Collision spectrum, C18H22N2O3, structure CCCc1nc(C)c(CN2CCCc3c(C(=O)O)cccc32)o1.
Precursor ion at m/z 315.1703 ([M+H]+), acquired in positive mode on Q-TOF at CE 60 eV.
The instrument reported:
strong (>30%): 97.0528 [C5H7NO+] 110.0605 [C6H8NO+] 117.0579 [C8H7N+] 118.0654 [C8H8N+] 126.0918 [C7H12NO+] 130.0656 [C9H8N+] 131.0735 [C9H9N+] 144.0813 [C10H10N+] 168.0813 174.0557 [C10H8NO2+] 182.0969
medium (5-30%): 143.0737 [C10H9N+]
Collision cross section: 176.8
